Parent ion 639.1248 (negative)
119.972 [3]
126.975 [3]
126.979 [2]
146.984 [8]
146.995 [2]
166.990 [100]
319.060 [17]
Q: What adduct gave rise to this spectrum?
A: [2M-H]-
Q: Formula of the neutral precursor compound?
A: C10H11F3N6OS
Q: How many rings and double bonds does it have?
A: 7
Q: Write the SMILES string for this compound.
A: Cc1nnc(CNC(=O)Nc2nc(C(F)(F)F)cs2)n1C
Q: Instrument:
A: Bruker timsTOF Pro 2
Q: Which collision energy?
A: 60 eV
Q: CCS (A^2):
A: 275.7
